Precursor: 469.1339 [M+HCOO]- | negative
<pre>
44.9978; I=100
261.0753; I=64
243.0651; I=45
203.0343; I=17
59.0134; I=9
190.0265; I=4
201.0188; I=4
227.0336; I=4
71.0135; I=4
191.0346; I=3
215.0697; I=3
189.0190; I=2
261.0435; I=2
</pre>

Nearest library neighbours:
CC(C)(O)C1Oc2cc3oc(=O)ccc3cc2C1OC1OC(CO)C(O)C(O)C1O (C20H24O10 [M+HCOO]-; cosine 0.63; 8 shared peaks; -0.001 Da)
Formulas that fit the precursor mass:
C15H18F2N10OS (+0.7 ppm), C20H24O10 (-2.9 ppm), C14H23ClF2N8OS (-3.6 ppm), C14H28ClF2N2O6P (+3.6 ppm); 118 CHNOPSFCl formulas within 5 ppm
Determine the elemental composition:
C20H24O10
Identify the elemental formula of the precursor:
C21H25O12-
Number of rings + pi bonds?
9
Which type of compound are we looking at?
Coumarins and derivatives / Coumarin glycosides
Which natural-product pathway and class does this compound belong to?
Shikimates and Phenylpropanoids / Coumarins
What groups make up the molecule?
alcohol; glycoside; benzene ring
Propose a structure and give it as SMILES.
CC(C)(O)C1Cc2cc3ccc(=O)oc3c(OC3OC(CO)C(O)C(O)C3O)c2O1
Name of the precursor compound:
Rutarin
Which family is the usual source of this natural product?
Rutaceae
MS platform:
Orbitrap ID-X
CE:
NCE 60
